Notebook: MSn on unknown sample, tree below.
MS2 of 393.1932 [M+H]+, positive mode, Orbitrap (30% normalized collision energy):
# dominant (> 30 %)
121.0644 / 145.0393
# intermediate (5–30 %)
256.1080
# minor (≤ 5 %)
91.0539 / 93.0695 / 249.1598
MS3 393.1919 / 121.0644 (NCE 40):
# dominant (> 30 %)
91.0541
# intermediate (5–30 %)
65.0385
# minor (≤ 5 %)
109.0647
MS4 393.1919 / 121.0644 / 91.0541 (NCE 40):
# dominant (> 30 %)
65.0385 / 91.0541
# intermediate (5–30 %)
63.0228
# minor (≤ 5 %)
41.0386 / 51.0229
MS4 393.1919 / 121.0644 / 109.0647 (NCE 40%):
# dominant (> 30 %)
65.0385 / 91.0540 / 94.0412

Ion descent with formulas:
C22H25N4O3+, minus C14H16N4O2 gives C8H9O+, minus CH2O gives C7H7+
C22H25N4O3+, minus C14H16N4O2 gives C8H9O+, minus C gives C7H9O+
formula: C22H24N4O3
smiles: N(Cc1ccccc1OC)C(=O)C1CCCN(C(=O)c2ccc3[nH]ncc3c2)C1
